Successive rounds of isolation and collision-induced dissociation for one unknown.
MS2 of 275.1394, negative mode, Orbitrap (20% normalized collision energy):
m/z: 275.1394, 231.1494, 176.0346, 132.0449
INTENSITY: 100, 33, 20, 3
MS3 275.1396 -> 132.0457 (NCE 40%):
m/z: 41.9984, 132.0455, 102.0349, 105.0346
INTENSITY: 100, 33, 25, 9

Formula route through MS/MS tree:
C15H19N2O3- -(C7H13NO2)-> C8H6NO-
{"adduct": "[M-H]-", "formula": "C15H20N2O3", "smiles": "O=C(NCc1cccc(C(=O)O)c1)N1CCCC1(C)C"}
